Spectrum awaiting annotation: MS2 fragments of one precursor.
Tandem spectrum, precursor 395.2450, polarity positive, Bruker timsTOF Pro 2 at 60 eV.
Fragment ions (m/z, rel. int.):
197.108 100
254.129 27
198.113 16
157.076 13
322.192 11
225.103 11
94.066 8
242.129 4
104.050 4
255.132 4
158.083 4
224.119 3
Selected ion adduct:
[M+H]+
Determine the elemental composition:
C23H30N4O2
Structure, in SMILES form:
C(=O)(NCC1(C(=O)N(C)C)CCCC1)C1CCn2c(cnc2-c2ccccc2)C1
